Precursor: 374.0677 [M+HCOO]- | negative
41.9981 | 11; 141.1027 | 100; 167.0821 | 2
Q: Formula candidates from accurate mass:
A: C14H17Cl2N3O2 (-0.9 ppm), C13H8F5N5 (-1.5 ppm), C12H15N3O6S (+4.1 ppm), C10H17F2N3O3S2 (+4.7 ppm); 41 CHNOPSFCl formulas within 5 ppm
Q: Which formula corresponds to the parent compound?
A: C14H17Cl2N3O2
Q: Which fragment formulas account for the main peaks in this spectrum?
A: 141.1027 C7H13N2O-; 41.9981 CNO-
Q: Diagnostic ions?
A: 41.9981 = cyanate
Q: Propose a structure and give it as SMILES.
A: O=C(NNC(=O)C1CCCCC1)Nc1ccc(Cl)c(Cl)c1
Q: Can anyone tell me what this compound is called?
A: 2-(cyclohexylcarbonyl)-N-(3,4-dichlorophenyl)hydrazinecarboxamide
Q: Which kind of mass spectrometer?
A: Orbitrap ID-X
Q: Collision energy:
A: 60% (normalized)
